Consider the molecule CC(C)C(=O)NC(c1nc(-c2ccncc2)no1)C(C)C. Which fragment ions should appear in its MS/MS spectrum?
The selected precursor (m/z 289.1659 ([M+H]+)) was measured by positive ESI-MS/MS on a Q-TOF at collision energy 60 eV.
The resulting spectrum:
	105.0452 100 C6H5N2+
	121.0400 27 C6H5N2O+
	78.0345 8 C5H4N+
	148.0509 5 C7H6N3O+
	79.0423 5 C5H5N+
	120.0559 5 C6H6N3+
	103.0294 3 C6H3N2+
